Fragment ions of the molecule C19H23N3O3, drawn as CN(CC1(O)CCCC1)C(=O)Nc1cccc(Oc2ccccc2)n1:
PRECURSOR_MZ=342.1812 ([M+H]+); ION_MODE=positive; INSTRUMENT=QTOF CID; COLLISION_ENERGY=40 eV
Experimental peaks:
| m/z | rel. int. | ion |
|---|---|---|
| 81.0708 | 3 | C6H9+ |
| 112.1129 | 13 | C7H14N+ |
| 170.0607 | 14 | C11H8NO+ |
| 187.0875 | 11 | C11H11N2O+ |
| 213.0666 | 100 | C12H9N2O2+ |
